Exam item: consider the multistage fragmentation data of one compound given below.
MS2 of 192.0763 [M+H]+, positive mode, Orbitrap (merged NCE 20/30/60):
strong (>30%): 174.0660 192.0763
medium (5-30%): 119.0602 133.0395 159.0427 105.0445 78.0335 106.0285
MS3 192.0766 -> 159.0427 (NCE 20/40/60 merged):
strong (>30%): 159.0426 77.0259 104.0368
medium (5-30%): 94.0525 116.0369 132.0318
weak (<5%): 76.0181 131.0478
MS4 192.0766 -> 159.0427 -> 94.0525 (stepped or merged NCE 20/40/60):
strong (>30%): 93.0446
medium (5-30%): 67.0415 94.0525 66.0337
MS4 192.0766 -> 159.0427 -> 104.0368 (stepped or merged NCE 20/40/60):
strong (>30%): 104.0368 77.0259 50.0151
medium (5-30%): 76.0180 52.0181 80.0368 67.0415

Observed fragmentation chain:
C9H10N3O2+ -(CH5O)-> C8H5N3O+ -(C2HNO)-> C6H4N2+
formula: C9H9N3O2
smiles: Cn1cc(-c2c[nH]cc2C(=O)O)cn1
